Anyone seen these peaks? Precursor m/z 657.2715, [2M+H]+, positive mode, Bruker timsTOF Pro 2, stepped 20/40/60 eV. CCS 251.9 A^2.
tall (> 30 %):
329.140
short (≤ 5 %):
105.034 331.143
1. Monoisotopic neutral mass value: 328.1324
2. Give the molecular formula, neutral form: C20H16N4O
3. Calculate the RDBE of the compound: 15
4. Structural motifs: amide; benzene ring; imidazole; pyrimidine
5. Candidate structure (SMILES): Cc1ccc(-c2nc3ncccn3c2NC(=O)c2ccccc2)cc1
